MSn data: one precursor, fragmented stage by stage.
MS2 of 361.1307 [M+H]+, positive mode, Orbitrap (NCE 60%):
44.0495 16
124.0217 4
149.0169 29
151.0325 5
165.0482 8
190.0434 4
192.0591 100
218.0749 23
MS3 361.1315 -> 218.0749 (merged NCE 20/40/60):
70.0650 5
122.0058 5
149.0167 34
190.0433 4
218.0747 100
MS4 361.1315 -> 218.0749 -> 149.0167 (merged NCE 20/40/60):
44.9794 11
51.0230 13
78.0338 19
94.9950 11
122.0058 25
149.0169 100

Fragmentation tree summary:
C15H20F3N4OS+ -(C4H8F3NO)-> C11H12N3S+ -(C4H7N)-> C7H5N2S+
Formula: C15H19F3N4OS
Smiles: c12cc(C)sc1ncnc2N1CCN(CC(C)(O)C(F)(F)F)CC1
